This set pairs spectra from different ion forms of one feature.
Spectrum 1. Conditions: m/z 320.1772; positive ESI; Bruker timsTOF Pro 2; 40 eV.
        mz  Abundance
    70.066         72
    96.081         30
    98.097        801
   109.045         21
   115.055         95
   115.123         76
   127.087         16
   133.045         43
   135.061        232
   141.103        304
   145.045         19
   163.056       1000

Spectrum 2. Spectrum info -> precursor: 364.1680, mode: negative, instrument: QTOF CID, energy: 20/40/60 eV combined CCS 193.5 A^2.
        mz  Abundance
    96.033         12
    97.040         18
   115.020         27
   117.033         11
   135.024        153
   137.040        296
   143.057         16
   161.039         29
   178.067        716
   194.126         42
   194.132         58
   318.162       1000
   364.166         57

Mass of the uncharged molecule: 319.1699 from 320.1772 as [M+H]+; 319.1698 from 364.1680 as [M+HCOO]-.
{"formula": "C17H22FN3O2", "fragments": "from the [M+H]+ precursor, 163.056 C10H8FO+; 141.103 C7H13N2O+; 135.061 C9H8F+; 115.055 C9H7+; 98.097 C6H12N+", "smiles": "N1(C)CCC(NC(=O)NC(C)c2cc3cc(F)ccc3o2)CC1"}
